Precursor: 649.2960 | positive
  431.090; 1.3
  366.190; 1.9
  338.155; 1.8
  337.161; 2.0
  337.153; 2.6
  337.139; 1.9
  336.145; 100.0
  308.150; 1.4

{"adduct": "[2M+Na]+", "formula": "C16H19N5O2", "rdbe": "10", "instrument": "Bruker timsTOF Pro 2", "collision_energy": "20 eV", "ccs": "239.1"}
